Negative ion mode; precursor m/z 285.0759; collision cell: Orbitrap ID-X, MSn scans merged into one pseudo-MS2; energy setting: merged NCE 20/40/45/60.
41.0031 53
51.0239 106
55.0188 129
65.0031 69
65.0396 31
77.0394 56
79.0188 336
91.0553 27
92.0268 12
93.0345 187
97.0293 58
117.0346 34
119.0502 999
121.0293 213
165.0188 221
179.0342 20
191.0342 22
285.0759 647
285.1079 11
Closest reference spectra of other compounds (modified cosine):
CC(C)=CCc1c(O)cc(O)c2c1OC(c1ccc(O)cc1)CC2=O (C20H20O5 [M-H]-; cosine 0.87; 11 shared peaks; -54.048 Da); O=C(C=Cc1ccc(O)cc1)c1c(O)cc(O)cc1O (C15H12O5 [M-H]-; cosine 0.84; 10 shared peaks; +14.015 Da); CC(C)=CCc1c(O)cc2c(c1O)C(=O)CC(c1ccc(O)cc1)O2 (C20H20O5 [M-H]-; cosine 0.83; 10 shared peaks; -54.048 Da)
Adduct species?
[M-H]-
State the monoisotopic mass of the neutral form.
286.0841
Which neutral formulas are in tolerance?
C10H15N4O4P (+0.3 ppm), C16H14O5 (-3.3 ppm), C7H16F2N6S2 (-5.0 ppm); 21 CHNOPSFCl formulas within 5 ppm
Which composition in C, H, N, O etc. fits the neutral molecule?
C16H14O5
Which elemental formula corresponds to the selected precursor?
C16H13O5-
Ontology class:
Phenylpropanoids and polyketides > Flavonoids
Which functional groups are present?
ketone; phenol; benzene ring
Which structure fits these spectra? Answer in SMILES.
Cc1c(O)cc2c(c1O)C(=O)CC(c1ccc(O)cc1)O2
Name:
Poriol
